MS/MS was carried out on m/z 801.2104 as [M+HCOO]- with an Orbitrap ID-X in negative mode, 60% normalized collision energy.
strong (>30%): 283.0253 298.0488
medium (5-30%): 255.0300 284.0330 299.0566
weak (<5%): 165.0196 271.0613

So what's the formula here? C33H40O20. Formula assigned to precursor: C34H41O22-. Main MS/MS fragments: 299.0566 C16H11O6-, 298.0488 C16H10O6-. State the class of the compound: Flavonoids. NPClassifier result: Shikimates and Phenylpropanoids; Flavonoids. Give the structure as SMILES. C1(O)C(OC2C(Oc3c(-c4ccc(OC5OC(CO)C(O)C(O)C5O)cc4)oc4cc(OC)cc(O)c4c3=O)OC(CO)C(O)C2O)OCC1(O)CO. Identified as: Complanatoside b.
